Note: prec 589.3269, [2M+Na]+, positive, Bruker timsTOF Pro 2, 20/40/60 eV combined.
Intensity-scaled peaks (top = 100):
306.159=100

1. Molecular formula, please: C17H21N3O
